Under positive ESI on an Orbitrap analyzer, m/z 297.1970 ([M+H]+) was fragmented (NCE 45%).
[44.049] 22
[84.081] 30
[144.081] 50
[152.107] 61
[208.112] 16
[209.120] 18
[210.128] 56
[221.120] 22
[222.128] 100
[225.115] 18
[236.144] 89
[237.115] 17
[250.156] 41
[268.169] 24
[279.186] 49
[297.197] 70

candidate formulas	C16H25FN2O2 (-1.0 ppm), C19H24N2O (+2.9 ppm), C9H25FN8S (-3.3 ppm), C9H22F2N8O (+4.3 ppm); 8 CHNOPSFCl formulas within 5 ppm
formula	C19H24N2O
fragments	236.144 C17H18N+; 222.128 C16H16N+; 152.107 C9H14NO+
class	Alkaloids and derivatives > Eburnan-type alkaloids
np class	Alkaloids; Tryptophan alkaloids
groups	alcohol; tertiary amine; benzene ring; indole; piperidine
name	14-Isoeburnamine
smiles	OC1CC2(CC)CCCN3CCc4c(n1c1ccccc41)C32
main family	Apocynaceae
